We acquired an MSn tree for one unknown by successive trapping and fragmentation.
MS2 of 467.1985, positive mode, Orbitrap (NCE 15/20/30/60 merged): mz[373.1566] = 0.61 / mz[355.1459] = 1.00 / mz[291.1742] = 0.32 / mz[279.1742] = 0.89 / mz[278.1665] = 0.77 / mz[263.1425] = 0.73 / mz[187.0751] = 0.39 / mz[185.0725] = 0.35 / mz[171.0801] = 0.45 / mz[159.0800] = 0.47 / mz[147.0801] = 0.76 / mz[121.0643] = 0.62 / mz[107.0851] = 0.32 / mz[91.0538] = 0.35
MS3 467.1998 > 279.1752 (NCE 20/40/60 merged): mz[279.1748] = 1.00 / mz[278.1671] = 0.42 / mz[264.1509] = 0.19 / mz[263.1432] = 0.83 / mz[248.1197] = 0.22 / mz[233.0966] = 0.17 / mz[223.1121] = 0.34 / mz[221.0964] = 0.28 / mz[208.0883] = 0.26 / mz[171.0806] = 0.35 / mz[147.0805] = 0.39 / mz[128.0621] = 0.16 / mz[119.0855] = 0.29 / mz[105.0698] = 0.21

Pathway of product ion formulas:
C25H33ClFO5+ -(C8H9ClO3)-> C17H24FO2+
ADDUCT: [M+H]+
FORMULA: C25H32ClFO5
CLASS: Lipids and lipid-like molecules > Steroids and steroid derivatives > Pregnane steroids
NAME: Clobetasol propionate
SMILES: CCC(=O)OC1(C(=O)CCl)C(C)CC2C3CCC4=CC(=O)C=CC4(C)C3(F)C(O)CC21C
